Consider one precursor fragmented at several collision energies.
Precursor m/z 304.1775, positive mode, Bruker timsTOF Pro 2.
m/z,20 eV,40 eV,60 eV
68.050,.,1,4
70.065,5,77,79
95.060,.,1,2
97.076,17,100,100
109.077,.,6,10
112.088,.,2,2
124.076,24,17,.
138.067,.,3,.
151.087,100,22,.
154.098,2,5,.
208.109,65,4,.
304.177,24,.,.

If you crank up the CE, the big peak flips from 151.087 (C8H11N2O+) to 97.076 (C5H9N2+).
{"adduct": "[M+H]+", "fragments": "208.109 C10H14N3O2+, 151.087 C8H11N2O+, 124.076 C7H10NO+, 109.077 C6H9N2+, 97.076 C5H9N2+, 70.065 C4H8N+", "formula": "C15H21N5O2", "smiles": "Cc1cc(C)n(CCC(=O)N2CCCC2c2noc(C)n2)n1"}
